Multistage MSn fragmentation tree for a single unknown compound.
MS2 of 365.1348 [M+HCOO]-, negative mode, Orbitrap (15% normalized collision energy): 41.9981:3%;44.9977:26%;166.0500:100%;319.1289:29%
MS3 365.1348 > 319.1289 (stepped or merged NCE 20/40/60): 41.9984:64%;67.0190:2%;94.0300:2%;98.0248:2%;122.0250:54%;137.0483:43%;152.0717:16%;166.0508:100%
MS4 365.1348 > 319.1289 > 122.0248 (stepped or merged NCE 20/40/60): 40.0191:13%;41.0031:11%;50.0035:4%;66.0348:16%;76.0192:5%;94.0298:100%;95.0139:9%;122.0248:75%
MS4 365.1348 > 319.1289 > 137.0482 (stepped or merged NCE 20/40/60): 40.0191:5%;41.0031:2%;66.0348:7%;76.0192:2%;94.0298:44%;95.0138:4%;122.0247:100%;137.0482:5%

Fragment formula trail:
C17H21N2O7- -(CH2O2)-> C16H19N2O5- -(C10H15NO3)-> C6H4NO2-
C17H21N2O7- -(CH2O2)-> C16H19N2O5- -(C9H12NO3)-> C7H7NO2-
FORMULA: C16H20N2O5
SMILES: COc1cccc(NC(=O)NCC(C)(O)c2ccco2)c1OC
